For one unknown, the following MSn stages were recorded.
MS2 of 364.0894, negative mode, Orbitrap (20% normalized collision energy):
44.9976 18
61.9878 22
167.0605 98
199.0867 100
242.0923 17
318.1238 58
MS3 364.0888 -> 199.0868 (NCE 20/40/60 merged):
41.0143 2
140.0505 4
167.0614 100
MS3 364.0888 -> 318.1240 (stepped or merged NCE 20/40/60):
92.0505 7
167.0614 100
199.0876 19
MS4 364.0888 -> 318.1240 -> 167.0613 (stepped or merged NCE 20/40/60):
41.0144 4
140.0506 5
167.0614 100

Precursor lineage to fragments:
C17H19ClN3O2S- -(C5H8ClNOS)-> C12H11N2O-
{"adduct": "[M+Cl]-", "formula": "C17H19N3O2S", "smiles": "c1cc(CCNC(=O)c2ccc(OC3CCSC3)nc2)ccn1"}
